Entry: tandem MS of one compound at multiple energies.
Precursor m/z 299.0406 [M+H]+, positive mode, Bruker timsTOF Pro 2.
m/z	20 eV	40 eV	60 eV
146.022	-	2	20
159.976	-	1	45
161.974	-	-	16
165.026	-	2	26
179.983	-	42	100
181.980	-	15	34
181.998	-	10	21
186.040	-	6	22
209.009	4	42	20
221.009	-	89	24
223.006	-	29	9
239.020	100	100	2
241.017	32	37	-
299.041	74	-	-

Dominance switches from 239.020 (C8H7ClF3N2O+) to 179.983 (C6H2ClF3N+) across the collision energy range.
Interpreted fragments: 239.020 C8H7ClF3N2O+, 221.009 C8H5ClF3N2+, 209.009 C7H5ClF3N2+, 186.040 C8H5F3N2+, 181.998 C6H4ClF3N+, 179.983 C6H2ClF3N+, 159.976 C6HClF2N+, 146.022 C6H3F3N+. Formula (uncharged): C10H10ClF3N2O3. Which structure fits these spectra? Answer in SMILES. COC(=O)C(O)CNc1ncc(C(F)(F)F)cc1Cl.
